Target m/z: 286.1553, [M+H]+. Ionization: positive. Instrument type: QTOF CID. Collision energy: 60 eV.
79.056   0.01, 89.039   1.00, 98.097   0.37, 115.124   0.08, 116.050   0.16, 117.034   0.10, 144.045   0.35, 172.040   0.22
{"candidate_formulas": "C7H21FN7O2P (+0.7 ppm), C16H19N3O2 (+1.0 ppm), C11H19F4N3O (+5.6 ppm); 22 CHNOPSFCl formulas within 10 ppm", "formula": "C16H19N3O2", "fragments": "172.040 C10H6NO2+, 144.045 C9H6NO+, 98.097 C6H12N+", "smiles": "NCC1CCCN(C(=O)c2c[nH]c(=O)c3ccccc23)C1"}
